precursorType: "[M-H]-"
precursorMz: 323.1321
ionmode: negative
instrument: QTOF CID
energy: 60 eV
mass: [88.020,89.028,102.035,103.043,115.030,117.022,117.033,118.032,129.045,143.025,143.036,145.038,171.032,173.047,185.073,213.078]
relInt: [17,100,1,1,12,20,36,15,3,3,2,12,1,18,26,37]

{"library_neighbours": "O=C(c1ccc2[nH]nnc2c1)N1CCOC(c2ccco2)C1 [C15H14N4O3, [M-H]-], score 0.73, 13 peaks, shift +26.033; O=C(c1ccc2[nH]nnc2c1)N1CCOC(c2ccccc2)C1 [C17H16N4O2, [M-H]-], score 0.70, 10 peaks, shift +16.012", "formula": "C18H17FN4O", "fragments": "213.078 C11H9N4O-, 173.047 C8H5N4O-", "smiles": "O=C(c1ccc2[nH]nnc2c1)N1CCC(Cc2ccc(F)cc2)C1"}
